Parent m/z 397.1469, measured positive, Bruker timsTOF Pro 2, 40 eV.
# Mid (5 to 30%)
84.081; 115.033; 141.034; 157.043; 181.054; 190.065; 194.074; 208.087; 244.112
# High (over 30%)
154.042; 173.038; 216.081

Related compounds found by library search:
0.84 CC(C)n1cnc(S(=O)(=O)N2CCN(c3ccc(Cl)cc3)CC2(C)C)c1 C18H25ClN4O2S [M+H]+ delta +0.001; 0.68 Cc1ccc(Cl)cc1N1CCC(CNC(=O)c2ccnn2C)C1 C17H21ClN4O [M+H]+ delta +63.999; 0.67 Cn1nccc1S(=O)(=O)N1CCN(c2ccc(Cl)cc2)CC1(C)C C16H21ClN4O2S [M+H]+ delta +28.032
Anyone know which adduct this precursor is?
[M+H]+
Elemental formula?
C18H25ClN4O2S
Which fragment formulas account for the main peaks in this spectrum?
194.074 C11H13ClN+, 181.054 C7H9N4S+, 173.038 C6H9N2O2S+, 157.043 C6H9N2OS+, 154.042 C8H9ClN+, 115.033 C4H7N2S+, 84.081 C5H10N+
Candidate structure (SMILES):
CCn1cc(S(=O)(=O)N2CCN(c3ccc(Cl)cc3)CC2(C)C)nc1C
